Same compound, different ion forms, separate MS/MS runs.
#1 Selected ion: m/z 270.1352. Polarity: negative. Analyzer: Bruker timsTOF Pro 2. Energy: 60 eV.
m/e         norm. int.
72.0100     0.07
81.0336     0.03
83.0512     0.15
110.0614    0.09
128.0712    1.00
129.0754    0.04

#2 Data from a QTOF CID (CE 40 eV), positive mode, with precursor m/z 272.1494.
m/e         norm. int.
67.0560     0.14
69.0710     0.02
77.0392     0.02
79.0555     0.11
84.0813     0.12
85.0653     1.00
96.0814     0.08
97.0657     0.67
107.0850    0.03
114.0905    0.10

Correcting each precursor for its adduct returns 271.1425 from 270.1352 as [M-H]-; 271.1421 from 272.1494 as [M+H]+.
Elemental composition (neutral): C13H21NO5
Assigned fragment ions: from the [M+H]+ precursor, 97.0657 C6H9O+; 85.0653 C5H9O+; 84.0813 C5H10N+; 79.0555 C6H7+; 67.0560 C5H7+
SMILES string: O=C(NCC1(C(=O)O)CCOCC1)C1CCCCO1
